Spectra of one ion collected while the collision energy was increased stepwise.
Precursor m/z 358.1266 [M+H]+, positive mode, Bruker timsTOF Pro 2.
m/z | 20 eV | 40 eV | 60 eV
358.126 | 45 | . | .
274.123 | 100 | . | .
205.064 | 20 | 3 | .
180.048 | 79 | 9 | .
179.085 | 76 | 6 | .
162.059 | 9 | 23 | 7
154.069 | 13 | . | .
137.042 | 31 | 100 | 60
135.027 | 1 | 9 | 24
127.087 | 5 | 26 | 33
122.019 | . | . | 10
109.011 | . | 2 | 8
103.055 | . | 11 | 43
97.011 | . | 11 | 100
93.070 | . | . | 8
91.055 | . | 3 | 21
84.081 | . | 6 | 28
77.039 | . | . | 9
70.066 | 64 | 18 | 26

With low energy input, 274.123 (C11H20N3O3S+) is the prominent product ion; with high energy input, 97.011 (C5H5S+) is.
FRAGMENTS: 274.123 C11H20N3O3S+; 205.064 C7H13N2O3S+; 180.048 C9H10NOS+; 162.059 C6H12NO2S+; 154.069 C8H12NS+; 137.042 C8H9S+; 135.027 C8H7S+; 127.087 C6H11N2O+
FORMULA: C15H23N3O3S2
NAME: N-{[(2R)-1-methanesulfonylpyrrolidin-2-yl]methyl}-2-(thiophen-2-yl)pyrrolidine-1-carboxamide
SMILES: CS(=O)(=O)N1CCCC1CNC(=O)N1CCCC1c1cccs1
